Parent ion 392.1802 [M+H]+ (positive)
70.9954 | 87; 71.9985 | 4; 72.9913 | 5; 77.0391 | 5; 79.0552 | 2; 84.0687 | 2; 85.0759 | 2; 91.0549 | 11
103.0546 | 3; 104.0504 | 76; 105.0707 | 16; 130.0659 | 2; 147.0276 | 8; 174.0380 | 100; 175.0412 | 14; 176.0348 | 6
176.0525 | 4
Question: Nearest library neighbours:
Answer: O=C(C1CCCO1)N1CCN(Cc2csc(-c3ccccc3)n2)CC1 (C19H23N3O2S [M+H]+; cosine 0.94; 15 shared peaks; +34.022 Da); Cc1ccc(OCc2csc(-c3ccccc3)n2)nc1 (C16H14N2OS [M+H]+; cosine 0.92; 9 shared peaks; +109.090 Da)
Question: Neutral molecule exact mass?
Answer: 391.1718
Question: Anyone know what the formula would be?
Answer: C23H25N3OS
Question: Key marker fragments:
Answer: 91.0549 = benzyl/tropylium; 77.0391 = phenyl
Question: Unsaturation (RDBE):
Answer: 13
Question: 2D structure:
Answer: O=C(CCc1ccccc1)N1CCN(Cc2csc(-c3ccccc3)n2)CC1
Question: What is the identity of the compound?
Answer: 3-phenyl-1-{4-[(2-phenyl-1,3-thiazol-4-yl)methyl]piperazin-1-yl}propan-1-one
Question: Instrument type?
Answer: Bruker timsTOF Pro 2
Question: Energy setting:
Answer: 60 eV
Question: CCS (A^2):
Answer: 196.6
